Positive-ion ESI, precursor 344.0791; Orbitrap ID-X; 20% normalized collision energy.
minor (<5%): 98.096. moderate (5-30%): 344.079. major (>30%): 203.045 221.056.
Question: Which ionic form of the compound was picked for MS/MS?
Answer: [M+H]+
Question: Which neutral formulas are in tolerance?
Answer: C11H15ClN7O2P (+1.4 ppm), C17H14ClN3O3 (-1.6 ppm), C11H19Cl2N3O5 (+4.8 ppm); 45 CHNOPSFCl formulas within 5 ppm
Question: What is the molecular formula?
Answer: C17H14ClN3O3
Question: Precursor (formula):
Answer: C17H15ClN3O3+
Question: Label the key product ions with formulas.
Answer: 203.045 C10H7N2O3+
Question: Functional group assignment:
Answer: amide; benzene ring; pyridine; pyrimidine; aryl chloride
Question: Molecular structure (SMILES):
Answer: c1(=O)c(C(=O)NCc2ccccc2Cl)c(O)nc2cc(C)ccn12
